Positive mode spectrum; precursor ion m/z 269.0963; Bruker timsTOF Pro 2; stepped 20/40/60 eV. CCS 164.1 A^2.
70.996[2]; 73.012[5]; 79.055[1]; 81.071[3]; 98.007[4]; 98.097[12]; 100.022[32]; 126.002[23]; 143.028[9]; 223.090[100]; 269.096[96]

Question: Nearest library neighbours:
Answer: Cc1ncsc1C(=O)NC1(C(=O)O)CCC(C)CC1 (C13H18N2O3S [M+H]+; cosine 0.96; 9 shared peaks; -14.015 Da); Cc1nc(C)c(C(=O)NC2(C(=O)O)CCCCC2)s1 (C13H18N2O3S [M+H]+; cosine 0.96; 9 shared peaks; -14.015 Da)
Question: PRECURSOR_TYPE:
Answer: [M+H]+
Question: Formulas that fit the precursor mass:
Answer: C9H14F6O2 (-2.9 ppm), C12H16N2O3S (+3.2 ppm), C8H15F2N4O2P (-3.9 ppm), C14H14F2O3 (-7.7 ppm); 29 CHNOPSFCl formulas within 10 ppm
Question: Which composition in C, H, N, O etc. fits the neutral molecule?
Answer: C12H16N2O3S
Question: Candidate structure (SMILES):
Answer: Cc1ncsc1C(=O)NC1(C(=O)O)CCCCC1
